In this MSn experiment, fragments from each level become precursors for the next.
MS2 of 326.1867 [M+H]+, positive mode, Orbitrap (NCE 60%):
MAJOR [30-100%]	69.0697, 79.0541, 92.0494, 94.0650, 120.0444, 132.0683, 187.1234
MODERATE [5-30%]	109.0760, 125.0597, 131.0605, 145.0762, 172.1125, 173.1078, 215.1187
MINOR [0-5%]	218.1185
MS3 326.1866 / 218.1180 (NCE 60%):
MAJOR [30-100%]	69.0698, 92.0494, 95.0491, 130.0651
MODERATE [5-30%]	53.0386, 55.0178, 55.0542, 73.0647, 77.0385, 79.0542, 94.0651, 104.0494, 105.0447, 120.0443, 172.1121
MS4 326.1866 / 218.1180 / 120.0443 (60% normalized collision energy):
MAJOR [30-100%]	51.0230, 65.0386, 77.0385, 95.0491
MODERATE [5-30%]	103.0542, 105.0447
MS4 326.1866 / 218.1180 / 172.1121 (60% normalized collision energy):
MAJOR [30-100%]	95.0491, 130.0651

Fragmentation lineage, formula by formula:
C19H24N3O2+, minus C6H8N2 gives C13H16NO2+, minus C6H10O gives C7H6NO+
C19H24N3O2+, minus C6H8N2 gives C13H16NO2+, minus CH2O2 gives C12H14N+
FORMULA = C19H23N3O2
SMILES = Nc1ccccc1NC(=O)CCCCCC(=O)Nc1ccccc1
